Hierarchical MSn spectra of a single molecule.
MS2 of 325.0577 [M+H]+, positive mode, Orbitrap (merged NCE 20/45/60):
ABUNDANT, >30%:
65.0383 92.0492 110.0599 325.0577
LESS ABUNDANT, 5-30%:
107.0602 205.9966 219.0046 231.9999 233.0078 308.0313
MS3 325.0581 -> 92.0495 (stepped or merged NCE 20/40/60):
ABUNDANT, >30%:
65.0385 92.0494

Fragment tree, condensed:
C16H13N4S2+ -(C10H7N3S2)-> C6H6N+
formula: C16H12N4S2
smiles: c1ccc(CNc2ncnc3scc(-c4cccs4)c23)nc1
